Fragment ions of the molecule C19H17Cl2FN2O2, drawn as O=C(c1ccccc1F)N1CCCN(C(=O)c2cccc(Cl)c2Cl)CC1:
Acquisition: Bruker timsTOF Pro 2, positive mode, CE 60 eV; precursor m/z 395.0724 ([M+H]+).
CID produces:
ms2 <- data.frame(mz = c(74.016, 75.023, 95.029, 108.984, 123.025, 144.961, 172.956, 172.968),
  height = c(5, 8, 48, 9, 100, 39, 36, 5))
